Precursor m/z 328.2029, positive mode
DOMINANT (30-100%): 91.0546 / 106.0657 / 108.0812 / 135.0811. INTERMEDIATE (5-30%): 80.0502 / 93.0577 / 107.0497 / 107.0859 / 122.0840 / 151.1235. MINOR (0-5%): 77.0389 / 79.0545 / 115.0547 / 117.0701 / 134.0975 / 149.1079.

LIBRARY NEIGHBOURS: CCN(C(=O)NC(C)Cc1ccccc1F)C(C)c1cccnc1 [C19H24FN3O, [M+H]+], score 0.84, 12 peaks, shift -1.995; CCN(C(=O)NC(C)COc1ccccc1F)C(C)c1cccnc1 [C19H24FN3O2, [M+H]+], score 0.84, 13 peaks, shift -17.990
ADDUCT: [M+H]+
NEUTRAL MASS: 327.1947
FORMULA: C19H25N3O2
FRAGMENTS: 135.0811 C9H11O+; 108.0812 C7H10N+; 107.0859 C8H11+; 106.0657 C7H8N+; 91.0546 C7H7+
DIAGNOSTIC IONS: 91.0546 = benzyl/tropylium
GROUPS: urea; benzene ring; pyridine
SMILES: CCOc1ccccc1CNC(=O)N(CC)C(C)c1cccnc1
INSTRUMENT: Bruker timsTOF Pro 2
COLLISION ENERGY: 40 eV
CCS: 173.3
